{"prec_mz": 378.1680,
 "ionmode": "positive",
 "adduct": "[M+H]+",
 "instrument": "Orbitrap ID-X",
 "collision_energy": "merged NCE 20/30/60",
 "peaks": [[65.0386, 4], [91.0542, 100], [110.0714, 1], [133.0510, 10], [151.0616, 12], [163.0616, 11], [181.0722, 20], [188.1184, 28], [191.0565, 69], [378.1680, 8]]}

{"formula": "C19H19N7O2", "fragments": "191.0565 C8H7N4O2+, 188.1184 C11H14N3+, 163.0616 C7H7N4O+, 151.0616 C6H7N4O+, 91.0542 C7H7+", "diagnostic_ions": "91.0542 = benzyl/tropylium", "smiles": "c1nn(C)c2ncn(CC(=O)Nc3cc(C)nn3Cc3ccccc3)c(=O)c12"}
